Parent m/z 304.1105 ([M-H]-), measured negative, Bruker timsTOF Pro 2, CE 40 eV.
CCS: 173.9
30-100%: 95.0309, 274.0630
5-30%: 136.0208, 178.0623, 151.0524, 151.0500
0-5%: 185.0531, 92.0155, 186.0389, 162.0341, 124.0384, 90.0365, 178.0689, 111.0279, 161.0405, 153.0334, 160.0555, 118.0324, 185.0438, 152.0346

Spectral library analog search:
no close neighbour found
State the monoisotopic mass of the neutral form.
305.1176
Neutral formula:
C15H16FN3O3
Precursor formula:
C15H15FN3O3-
Formula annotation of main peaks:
274.0630 C13H9FN3O3-; 178.0623 C8H8N3O2-; 95.0309 C6H4F-
Give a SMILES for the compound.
COC(=O)c1ccc(NC(C)c2cc(F)ccc2OC)nn1
